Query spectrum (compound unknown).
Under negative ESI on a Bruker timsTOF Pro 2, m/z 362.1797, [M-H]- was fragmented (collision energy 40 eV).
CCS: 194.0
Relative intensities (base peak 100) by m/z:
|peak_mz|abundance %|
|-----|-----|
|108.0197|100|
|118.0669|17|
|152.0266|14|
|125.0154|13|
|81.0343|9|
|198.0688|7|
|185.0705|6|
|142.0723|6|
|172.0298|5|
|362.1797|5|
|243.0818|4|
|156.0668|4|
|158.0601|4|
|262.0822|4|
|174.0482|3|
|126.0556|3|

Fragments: 198.0688 C11H8N3O-; 152.0266 C6H3FN3O-; 108.0197 C4H2N3O-
Formula: C18H23F2N5O
Name: N-[1-(2,2-difluoroethyl)-1H-pyrazol-4-yl]-2-(4-methylpiperazin-1-yl)-2-phenylacetamide
Smiles: CN1CCN(C(C(=O)Nc2cnn(CC(F)F)c2)c2ccccc2)CC1
